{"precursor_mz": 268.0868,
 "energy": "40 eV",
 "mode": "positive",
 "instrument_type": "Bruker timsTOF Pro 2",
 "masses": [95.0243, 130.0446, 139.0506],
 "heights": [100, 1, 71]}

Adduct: [M+H]+
Formula: C10H13N5O2S
Rdbe: 7
Smiles: CCc1nnc(NC(=O)c2cnn(CCO)c2)s1
